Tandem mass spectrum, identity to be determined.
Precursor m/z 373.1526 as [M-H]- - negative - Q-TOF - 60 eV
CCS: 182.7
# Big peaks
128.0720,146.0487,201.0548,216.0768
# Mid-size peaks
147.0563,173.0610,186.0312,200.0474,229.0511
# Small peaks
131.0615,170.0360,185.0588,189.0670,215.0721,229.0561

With [M-H]- as the ion type, we get M = 373.1526 + 1.0073 = 374.1599.
Q: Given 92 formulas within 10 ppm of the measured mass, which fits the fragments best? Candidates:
C19H18N8O -1.3 ppm, 99%
C18H22N4O5 +2.3 ppm, 100%
C16H27FN4OS2 -3.1 ppm, 97%
C16H19FN8O2 -4.3 ppm, 98%
The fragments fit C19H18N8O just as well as C18H22N4O5, but the true formula is C18H22N4O5 (+2.3 ppm, RDBE 10).
Main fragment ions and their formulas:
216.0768 C11H10N3O2-, loss of C7H11NO3
200.0474 C10H6N3O2-, loss of C8H15NO3
189.0670 C10H9N2O2-, loss of C8H12N2O3
186.0312 C9H4N3O2-, loss of C9H17NO3
147.0563 C8H7N2O-, loss of C10H14N2O4
146.0487 C8H6N2O-, loss of C10H15N2O4
128.0720 C6H10NO2-, loss of C12H11N3O3
Putative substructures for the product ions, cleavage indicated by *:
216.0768 *CN(C)C(=O)c1ccc2[nH]c(=O)n(C)c2c1
147.0563 *c1ccc2[nH]c(=O)n(C)c2c1
146.0487 *c1ccc2[nH]c(=O)n(C)c2c1
128.0720 *N1CCC(C(=O)O)CC1
Everything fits c1cc2[nH]c(=O)n(C)c2cc1C(=O)N(C)CC(=O)N1CCC(C(=O)O)CC1, a C18H22N4O5 molecule.
